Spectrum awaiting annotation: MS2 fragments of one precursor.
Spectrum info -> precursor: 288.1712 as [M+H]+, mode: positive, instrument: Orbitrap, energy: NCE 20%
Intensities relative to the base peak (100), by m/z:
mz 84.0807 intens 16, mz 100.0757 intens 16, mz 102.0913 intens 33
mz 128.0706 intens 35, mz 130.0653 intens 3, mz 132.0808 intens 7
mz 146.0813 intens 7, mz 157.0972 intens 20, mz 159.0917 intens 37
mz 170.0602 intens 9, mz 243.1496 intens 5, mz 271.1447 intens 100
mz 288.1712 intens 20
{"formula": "C16H21N3O2", "groups": "amide, alcohol, primary amine, benzene ring, indole, piperidine", "smiles": "NC(Cc1c[nH]c2ccccc12)C(=O)N1CCCC(O)C1"}
